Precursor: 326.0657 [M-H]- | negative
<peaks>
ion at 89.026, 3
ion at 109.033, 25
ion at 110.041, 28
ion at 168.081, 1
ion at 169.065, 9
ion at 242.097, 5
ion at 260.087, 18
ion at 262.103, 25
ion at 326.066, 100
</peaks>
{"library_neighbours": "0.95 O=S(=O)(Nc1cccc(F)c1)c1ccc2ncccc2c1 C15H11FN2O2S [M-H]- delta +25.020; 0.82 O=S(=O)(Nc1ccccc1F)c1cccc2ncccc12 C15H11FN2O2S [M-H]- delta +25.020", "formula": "C18H14FNO2S", "precursor_ion": "C18H13FNO2S-", "groups": "aniline nitrogen, sulfonamide, benzene ring, aryl fluoride", "smiles": "O=S(=O)(Nc1cccc(F)c1)c1ccc(-c2ccccc2)cc1", "instrument": "Orbitrap ID-X", "collision_energy": "stepped or merged NCE 20/60"}
